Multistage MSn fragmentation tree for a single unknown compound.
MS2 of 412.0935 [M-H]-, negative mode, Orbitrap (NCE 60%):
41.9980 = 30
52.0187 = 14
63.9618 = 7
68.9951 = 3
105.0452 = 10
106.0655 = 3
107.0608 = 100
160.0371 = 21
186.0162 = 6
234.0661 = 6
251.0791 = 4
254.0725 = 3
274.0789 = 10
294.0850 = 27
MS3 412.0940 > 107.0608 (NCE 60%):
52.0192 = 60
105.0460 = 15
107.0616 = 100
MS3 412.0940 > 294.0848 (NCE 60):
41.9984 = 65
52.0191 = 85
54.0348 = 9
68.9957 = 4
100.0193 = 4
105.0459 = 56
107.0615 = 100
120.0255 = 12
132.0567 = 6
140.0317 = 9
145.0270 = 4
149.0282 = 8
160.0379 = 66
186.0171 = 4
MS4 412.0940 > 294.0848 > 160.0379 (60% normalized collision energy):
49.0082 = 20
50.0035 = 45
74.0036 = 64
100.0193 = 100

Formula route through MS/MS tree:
C18H17F3N3O3S- -(C12H10F3NO3S)-> C6H7N2-
1. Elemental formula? C18H18F3N3O3S
2. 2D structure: O=C(Nc1ccccc1C(F)(F)F)c1c2c(nn1C1CCS(=O)(=O)C1)CCC2
